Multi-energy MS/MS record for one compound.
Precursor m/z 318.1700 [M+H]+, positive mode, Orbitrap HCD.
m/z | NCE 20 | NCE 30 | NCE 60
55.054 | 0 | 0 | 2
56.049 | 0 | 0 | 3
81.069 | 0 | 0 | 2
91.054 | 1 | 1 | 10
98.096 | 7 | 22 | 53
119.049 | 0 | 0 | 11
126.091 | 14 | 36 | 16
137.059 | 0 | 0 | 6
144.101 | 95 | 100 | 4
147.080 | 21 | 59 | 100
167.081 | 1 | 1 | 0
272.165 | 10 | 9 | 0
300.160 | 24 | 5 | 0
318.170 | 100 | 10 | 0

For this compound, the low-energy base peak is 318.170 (C18H24NO4+) and the high-energy base peak is 147.080 (C10H11O+).
Fragment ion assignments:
300.160 C18H22NO3+, 147.080 C10H11O+, 144.101 C7H14NO2+, 126.091 C7H12NO+, 119.049 C8H7O+, 98.096 C6H12N+
Which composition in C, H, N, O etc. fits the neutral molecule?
C18H23NO4
Resolved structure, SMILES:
CC1CC(C(=O)O)CN(C(=O)Cc2ccc3c(c2)CCCO3)C1
